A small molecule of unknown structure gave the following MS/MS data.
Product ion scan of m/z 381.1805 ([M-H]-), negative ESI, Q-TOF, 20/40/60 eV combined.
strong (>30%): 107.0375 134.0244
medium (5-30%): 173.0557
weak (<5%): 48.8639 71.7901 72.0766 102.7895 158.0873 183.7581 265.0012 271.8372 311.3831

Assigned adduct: [M-H]-. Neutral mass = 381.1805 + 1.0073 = 382.1878 Da.
72 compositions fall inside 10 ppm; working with C22H26N2O4 (-3.9 ppm; RDBE 11).
Main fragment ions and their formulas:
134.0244 C7H4NO2-, loss of C15H21NO2
107.0375 C6H5NO-, loss of C16H20NO3
Substructures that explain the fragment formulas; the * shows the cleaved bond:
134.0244 *Oc1ccccc1NC(*)=O
107.0375 *Nc1ccccc1O*
This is 2-[N-ethyl-1-(5-hydroxy-1,2,3,4-tetrahydronaphthalen-1-yl)formamido]-N-(2-methoxyphenyl)acetamide (C22H26N2O4): CCN(CC(=O)Nc1ccccc1OC)C(=O)C1CCCc2c(O)cccc21
